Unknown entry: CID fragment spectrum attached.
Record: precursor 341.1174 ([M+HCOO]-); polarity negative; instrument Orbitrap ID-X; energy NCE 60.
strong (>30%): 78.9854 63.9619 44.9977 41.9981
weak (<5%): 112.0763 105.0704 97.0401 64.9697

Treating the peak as [M+HCOO]- leaves a neutral of 341.1174 - 44.9982 = 296.1192 Da.
Taking C14H20N2O3S from the 16 candidates at 5 ppm (-0.9 ppm error, RDBE 6).
What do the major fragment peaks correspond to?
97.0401 C4H5N2O-, loss of C11H16O4S
78.9854 CH3O2S-, loss of C14H18N2O3
64.9697 HO2S-, loss of C15H20N2O3
63.9619 O2S-, loss of C15H21N2O3
41.9981 CNO-, loss of C14H21NO4S; cyanate
The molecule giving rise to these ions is Cc1cccc(CNC2(C(N)=O)CCS(=O)(=O)CC2)c1 (C14H20N2O3S).
